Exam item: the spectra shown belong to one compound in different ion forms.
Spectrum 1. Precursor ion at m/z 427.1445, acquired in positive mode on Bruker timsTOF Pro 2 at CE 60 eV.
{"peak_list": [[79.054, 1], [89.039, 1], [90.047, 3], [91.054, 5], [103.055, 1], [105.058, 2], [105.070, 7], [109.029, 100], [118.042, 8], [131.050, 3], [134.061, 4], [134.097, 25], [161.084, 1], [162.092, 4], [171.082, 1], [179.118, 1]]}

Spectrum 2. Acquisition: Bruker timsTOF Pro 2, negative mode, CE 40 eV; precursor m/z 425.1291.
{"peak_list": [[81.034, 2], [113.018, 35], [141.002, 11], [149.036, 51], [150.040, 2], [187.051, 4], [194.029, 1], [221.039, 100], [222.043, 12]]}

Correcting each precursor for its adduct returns 426.1372 from 427.1445 as [M+H]+; 426.1364 from 425.1291 as [M-H]-.
Question: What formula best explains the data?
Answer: C21H22N4O4S
Question: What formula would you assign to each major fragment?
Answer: from the [M-H]- precursor, 221.039 C10H9N2O2S-, 187.051 C10H7N2O2-, 113.018 C4H5N2S-
Question: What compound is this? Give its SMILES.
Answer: Cc1occc1C(=O)Nc1nc(CC(=O)NCc2ccc(C(=O)N(C)C)cc2)cs1
